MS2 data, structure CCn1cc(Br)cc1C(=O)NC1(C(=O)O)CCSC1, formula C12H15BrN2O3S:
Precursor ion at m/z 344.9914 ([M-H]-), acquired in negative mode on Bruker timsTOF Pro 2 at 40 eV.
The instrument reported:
[143.9457, 100 <C4H3BrN->; 226.9824, 56 <C8H8BrN2O->; 255.0138, 34 <C10H12BrN2O->; 171.9782, 4 <C6H7BrN->]
Collision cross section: 173.9
